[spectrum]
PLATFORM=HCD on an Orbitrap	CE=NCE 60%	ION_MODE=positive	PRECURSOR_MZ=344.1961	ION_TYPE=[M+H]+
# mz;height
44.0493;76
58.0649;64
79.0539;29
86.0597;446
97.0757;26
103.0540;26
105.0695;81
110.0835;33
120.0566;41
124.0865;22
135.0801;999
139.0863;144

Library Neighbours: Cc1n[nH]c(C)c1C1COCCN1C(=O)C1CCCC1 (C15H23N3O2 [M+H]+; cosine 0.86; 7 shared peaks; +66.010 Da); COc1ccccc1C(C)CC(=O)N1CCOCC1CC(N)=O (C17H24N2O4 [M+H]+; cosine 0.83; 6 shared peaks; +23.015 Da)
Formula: C19H25N3O3
Fragments: 139.0863 C7H11N2O+; 135.0801 C9H11O+; 110.0835 C6H10N2+; 105.0695 C8H9+; 86.0597 C4H8NO+; 58.0649 C3H8N+; 44.0493 C2H6N+
Smiles: COc1cc(CC(=O)N2CCOCC2c2c(C)n[nH]c2C)ccc1C
